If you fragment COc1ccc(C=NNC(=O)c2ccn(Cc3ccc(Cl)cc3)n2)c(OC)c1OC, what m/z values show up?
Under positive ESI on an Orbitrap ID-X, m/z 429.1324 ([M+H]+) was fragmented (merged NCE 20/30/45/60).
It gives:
# m/z	Abund
125.015	1.00
152.047	0.05
164.034	0.04
167.070	0.04
179.058	0.06
184.063	0.06
194.081	0.12
219.032	0.27
236.059	0.05
237.043	0.18
279.080	0.02
429.133	0.80
